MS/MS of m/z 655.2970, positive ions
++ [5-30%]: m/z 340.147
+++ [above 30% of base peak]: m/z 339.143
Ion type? [2M+Na]+. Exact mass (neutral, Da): 316.1535. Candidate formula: C16H20N4O3. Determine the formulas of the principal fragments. 339.143 C16H20N4NaO3+. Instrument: Bruker timsTOF Pro 2. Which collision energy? 20 eV. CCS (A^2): 250.2.
